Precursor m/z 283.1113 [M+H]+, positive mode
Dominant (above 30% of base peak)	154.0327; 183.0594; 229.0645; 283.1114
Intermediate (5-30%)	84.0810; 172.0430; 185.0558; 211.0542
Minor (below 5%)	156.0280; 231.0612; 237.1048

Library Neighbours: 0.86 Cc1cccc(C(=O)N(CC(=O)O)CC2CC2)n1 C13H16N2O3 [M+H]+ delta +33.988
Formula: C13H18N2O3S
Fragments: 229.0645 C9H13N2O3S+; 211.0542 C9H11N2O2S+; 183.0594 C8H11N2OS+; 154.0327 C7H8NOS+; 84.0810 C5H10N+
Smiles: CC(C)c1nc(C(=O)N(CC(=O)O)CC2CC2)cs1
Instrument: Bruker timsTOF Pro 2
Collision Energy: 20 eV
Ccs: 163.8
